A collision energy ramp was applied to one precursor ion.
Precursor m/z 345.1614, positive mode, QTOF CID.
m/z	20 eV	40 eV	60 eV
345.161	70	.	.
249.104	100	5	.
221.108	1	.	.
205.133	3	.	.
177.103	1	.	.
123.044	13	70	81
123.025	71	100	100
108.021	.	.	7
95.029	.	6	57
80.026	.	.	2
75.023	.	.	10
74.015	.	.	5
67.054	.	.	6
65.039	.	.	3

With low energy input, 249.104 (C13H14FN2O2+) is the prominent product ion; with high energy input, 123.025 (C7H4FO+) is.
Ion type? [M+H]+
For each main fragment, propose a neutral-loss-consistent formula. 249.104 C13H14FN2O2+, 123.044 C7H7O2+, 123.025 C7H4FO+, 95.029 C6H4F+
State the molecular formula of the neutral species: C19H21FN2O3
In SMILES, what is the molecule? C1CCN(C(=O)c2ccccc2F)CCN1C(=O)c1ccc(CC)o1
